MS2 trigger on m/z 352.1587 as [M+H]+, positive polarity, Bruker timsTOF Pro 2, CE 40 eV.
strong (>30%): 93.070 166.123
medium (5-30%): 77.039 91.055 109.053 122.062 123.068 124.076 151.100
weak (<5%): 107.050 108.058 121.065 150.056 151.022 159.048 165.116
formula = C18H25NO4S
smiles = CC(C)Oc1ccc(N(C)C(=O)C2CC23CCS(=O)(=O)CC3)cc1
